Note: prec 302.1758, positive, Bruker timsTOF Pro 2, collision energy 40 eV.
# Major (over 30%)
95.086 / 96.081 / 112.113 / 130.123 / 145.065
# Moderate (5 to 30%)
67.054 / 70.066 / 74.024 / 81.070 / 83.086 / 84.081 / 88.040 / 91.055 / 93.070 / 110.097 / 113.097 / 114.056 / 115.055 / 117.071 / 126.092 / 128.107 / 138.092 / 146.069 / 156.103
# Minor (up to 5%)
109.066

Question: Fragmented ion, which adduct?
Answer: [M+H]+
Question: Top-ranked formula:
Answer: C18H23NO3
Question: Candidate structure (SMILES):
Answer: CC(C(=O)N1CCC(C)(CO)CC1)c1cc2ccccc2o1
